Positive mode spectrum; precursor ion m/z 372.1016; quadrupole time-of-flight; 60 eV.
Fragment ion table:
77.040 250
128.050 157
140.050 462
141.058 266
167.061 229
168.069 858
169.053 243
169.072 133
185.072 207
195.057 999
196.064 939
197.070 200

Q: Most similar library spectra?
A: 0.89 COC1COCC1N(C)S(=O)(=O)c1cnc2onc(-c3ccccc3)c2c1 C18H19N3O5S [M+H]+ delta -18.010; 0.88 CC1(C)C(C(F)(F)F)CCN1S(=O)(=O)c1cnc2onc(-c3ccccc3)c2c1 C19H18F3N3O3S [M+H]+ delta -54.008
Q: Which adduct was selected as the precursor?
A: [M+H]+
Q: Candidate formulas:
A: C18H17N3O4S (+0.9 ppm), C11H14F5N7S (-2.2 ppm), C16H14FN7OS (-5.7 ppm); 122 CHNOPSFCl formulas within 10 ppm
Q: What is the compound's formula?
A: C18H17N3O4S
Q: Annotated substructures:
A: sulfonamide; benzene ring; pyridine
Q: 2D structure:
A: O=S(=O)(c1cnc2onc(-c3ccccc3)c2c1)N1CC2(CCOC2)C1
Q: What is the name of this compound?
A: 2-({3-phenyl-[1,2]oxazolo[5,4-b]pyridin-5-yl}sulfonyl)-6-oxa-2-azaspiro[3.4]octane
